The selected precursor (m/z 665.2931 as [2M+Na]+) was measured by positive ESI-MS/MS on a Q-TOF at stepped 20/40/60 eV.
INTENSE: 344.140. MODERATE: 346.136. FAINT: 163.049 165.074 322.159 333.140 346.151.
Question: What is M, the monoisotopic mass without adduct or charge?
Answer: 321.1511
Question: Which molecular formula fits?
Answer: C16H23N3O2S
Question: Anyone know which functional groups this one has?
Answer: lactam, urea, thiophene
Question: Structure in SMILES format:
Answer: C1(=O)C(NC(=O)NCc2cc3c(s2)CCCCC3)CCN1C
Question: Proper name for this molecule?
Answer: 1-({4H,5H,6H,7H,8H-cyclohepta[b]thiophen-2-yl}methyl)-3-(1-methyl-2-oxopyrrolidin-3-yl)urea
